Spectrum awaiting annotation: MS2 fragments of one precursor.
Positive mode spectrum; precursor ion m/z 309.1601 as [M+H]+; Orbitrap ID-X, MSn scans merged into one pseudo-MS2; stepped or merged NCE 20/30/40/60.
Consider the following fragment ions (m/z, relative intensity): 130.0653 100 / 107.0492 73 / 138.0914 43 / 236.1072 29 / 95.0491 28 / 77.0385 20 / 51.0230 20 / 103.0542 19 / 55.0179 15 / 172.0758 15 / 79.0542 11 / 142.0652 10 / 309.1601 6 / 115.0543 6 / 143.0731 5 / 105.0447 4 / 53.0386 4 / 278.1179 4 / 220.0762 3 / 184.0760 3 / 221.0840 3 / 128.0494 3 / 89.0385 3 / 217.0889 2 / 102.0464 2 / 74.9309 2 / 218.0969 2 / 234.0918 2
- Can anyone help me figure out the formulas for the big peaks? 138.0914 C8H12NO+, 130.0653 C9H8N+, 107.0492 C7H7O+
- The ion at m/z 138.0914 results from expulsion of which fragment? C11H9NO
- Give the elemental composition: C19H20N2O2
- What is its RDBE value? 11
- Annotated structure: CN(Cc1cccc(O)c1)C(=O)CCc1c[nH]c2ccccc12
